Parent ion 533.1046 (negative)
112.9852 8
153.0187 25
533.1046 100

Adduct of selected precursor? [M-H]-. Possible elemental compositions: C20H17ClF6N8O (+0.1 ppm), C28H24ClN2O5P (+1.4 ppm), C16H28ClN4O12P (-2.1 ppm), C22H27ClO13 (-4.0 ppm); 339 CHNOPSFCl formulas within 5 ppm. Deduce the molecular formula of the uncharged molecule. C22H27ClO13. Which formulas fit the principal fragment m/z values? 153.0187 C7H5O4-. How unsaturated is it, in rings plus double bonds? 9. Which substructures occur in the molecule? ester, phenol, alcohol, glycoside, benzene ring. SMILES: O=C(OC1C2CC3OCC(O)(C1Cl)C2C(OC1OC(CO)C(O)C(O)C1O)O3)c1ccc(O)c(O)c1. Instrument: Orbitrap ID-X. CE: NCE 20%.
